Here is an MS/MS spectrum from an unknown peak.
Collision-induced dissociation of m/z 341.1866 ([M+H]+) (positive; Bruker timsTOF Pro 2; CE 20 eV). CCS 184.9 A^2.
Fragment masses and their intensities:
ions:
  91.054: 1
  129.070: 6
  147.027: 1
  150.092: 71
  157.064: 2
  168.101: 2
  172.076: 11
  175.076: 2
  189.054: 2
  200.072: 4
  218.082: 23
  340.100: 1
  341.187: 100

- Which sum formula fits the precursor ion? C20H25N2O3+
- Exercise: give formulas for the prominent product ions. 218.082 C12H12NO3+, 172.076 C11H10NO+, 150.092 C9H12NO+
- MolecularFormula: C20H24N2O3
- Ring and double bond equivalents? 10
- Suggested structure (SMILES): CCn1c(C)cc(C(=O)N2CC(C(=O)O)C(c3ccccc3)C2)c1C
- Compound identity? rac-(3R,4R)-1-(1-ethyl-2,5-dimethyl-1H-pyrrole-3-carbonyl)-4-phenylpyrrolidine-3-carboxylic acid
